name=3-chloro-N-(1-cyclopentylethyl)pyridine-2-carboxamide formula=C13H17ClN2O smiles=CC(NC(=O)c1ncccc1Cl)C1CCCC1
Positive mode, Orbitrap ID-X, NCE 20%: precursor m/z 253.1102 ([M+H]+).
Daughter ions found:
Large (> 30 %): m/z 157.0164 [C6H6ClN2O+]
Medium (5–30 %): m/z 55.0543 [C4H7+] 97.1012 [C7H13+] 253.1105 [C13H18ClN2O+]
